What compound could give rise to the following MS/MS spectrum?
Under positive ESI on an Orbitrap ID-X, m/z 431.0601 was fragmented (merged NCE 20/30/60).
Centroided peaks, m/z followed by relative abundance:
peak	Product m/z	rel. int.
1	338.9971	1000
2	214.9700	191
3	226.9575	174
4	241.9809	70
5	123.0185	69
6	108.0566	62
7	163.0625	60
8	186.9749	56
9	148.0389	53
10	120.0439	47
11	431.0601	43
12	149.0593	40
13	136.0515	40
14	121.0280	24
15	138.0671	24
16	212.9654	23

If [M+H]+ is correct, the neutral compound is 431.0601 - 1.0073 = 430.0528 Da.
The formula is C20H19BrN2O4 (0.0 ppm, RDBE 12).
Interpretation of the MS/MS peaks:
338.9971 C13H12BrN2O4+, loss of C7H8
241.9809 C9H9BrNO2+, loss of C11H11NO2
226.9575 C8H6BrNO2+, loss of C12H14NO2
214.9700 C8H8BrO2+, loss of C12H12N2O2
163.0625 C9H9NO2+, loss of C11H11BrNO2
123.0185 C5H3N2O2+, loss of C15H17BrO2
108.0566 C7H8O+, loss of C13H12BrN2O3
Fragments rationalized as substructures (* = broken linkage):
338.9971 *C1C(=O)N(N=Cc2cc(Br)c(OC)cc2OC)C(=O)C1*
241.9809 *N=Cc1cc(Br)c(OC)cc1OC
214.9700 *c1cc(Br)c(OC)cc1OC
163.0625 *N=Cc1cc(*)c(OC)cc1OC
Note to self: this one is COc1cc(OC)c(C=NN2C(=O)C3C(C2=O)C2C=CC3C23CC3)cc1Br, C20H19BrN2O4.
